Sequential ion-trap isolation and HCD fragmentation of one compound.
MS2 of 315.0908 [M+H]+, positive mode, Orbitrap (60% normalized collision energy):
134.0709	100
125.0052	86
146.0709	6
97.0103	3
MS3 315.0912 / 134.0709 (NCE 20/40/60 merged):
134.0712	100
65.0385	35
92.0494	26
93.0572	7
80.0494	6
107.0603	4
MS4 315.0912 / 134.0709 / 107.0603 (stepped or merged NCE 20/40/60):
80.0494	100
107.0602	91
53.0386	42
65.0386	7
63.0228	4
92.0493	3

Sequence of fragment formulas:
C15H15N4O2S+, minus C8H7NO2S gives C7H8N3+, minus CHN gives C6H7N2+
{"formula": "C15H14N4O2S", "smiles": "Cc1ccsc1C(=O)NCC(=O)Nc1nc2ccccc2[nH]1", "name": "N-(1H-1,3-BENZODIAZOL-2-YL)-2-[(3-METHYLTHIOPHEN-2-YL)FORMAMIDO]ACETAMIDE"}
